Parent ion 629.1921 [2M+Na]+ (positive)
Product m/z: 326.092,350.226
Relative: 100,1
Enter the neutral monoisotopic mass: 303.1019. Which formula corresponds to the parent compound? C15H14FN3O3. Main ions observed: 326.092 C15H14FN3NaO3+. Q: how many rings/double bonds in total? 10. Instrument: Bruker timsTOF Pro 2. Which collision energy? 20/40/60 eV combined. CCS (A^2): 241.7.
